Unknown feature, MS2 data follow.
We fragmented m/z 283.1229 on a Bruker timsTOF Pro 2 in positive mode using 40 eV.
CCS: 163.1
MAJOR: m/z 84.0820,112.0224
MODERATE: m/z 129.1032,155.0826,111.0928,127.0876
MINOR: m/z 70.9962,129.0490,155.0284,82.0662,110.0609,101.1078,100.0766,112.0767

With [M+H]+ as the ion type, we get M = 283.1229 - 1.0073 = 282.1156.
25 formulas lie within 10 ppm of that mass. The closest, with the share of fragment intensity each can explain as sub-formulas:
C9H19FN4O3S -2.0 ppm, 58%
C12H18N4O2S +2.0 ppm, 59%
C10H23N2O3PS -3.8 ppm, 58%
Formula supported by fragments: C12H18N4O2S, +2.0 ppm, RDBE 6.
Working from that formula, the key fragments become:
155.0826 C7H11N2O2+, loss of C5H8N2S
129.1032 C6H13N2O+, loss of C6H6N2OS
112.0224 C5H6NS+, loss of C7H13N3O2
111.0928 C6H11N2+, loss of C6H8N2O2S
84.0820 C5H10N+, loss of C7H9N3O2S
Putative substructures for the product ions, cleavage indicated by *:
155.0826 *C(=O)NC1CCCCNC1=O
129.1032 *NC1CCCCNC1=O
112.0224 *Cc1csc(C)n1
Verdict: Cc1nc(CNC(=O)NC2CCCCNC2=O)cs1 (formula C12H18N4O2S).
